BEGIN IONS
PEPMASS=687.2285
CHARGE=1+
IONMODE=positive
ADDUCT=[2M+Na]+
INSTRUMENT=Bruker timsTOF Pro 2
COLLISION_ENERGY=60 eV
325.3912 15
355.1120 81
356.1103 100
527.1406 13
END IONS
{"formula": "C17H20N2O3S"}
